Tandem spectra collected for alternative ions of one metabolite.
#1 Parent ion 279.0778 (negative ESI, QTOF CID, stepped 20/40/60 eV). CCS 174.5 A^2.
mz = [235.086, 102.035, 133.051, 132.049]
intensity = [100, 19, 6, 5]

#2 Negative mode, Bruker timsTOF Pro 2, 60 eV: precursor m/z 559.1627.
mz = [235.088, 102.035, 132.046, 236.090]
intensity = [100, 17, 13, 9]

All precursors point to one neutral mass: 280.0851 from 279.0778 as [M-H]-; 280.0850 from 559.1627 as [2M-H]-.
Formula: C16H12N2O3
Fragments: from the [M-H]- precursor, 235.086 C15H11N2O-, 102.035 C7H4N-
Smiles: c1(C#N)cccc(C(=O)Nc2cccc(CC(=O)O)c2)c1
Name: 2-[3-(3-cyanobenzamido)phenyl]acetic acid
